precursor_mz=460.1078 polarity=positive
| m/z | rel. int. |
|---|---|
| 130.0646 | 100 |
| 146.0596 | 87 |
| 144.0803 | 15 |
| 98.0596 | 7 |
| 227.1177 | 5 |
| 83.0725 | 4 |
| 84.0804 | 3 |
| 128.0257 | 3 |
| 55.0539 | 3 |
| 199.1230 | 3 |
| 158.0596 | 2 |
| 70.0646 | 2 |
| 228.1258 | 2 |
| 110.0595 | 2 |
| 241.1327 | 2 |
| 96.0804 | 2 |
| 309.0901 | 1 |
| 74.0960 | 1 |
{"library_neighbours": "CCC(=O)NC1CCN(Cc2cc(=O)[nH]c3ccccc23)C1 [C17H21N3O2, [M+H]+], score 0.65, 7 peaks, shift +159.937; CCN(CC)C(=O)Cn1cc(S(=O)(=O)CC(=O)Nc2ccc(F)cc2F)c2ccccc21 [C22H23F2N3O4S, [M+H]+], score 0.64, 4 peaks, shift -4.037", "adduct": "[M+H]+", "neutral_mass": "459.1020", "candidate_formulas": "C12H22FN7O7S2 (-0.2 ppm), C22H19ClFN3O5 (+1.7 ppm), C22H22ClN3O4S (-3.1 ppm); 167 CHNOPSFCl formulas within 5 ppm", "formula": "C22H22ClN3O4S", "fragments": "227.1177 C14H15N2O+; 130.0646 C9H8N+; 98.0596 C5H8NO+; 83.0725 C5H9N+", "smiles": "O=C(CS(=O)(=O)c1cn(CC(=O)N2CCCC2)c2ccccc12)Nc1cccc(Cl)c1", "instrument": "Orbitrap ID-X", "collision_energy": "NCE 60%"}
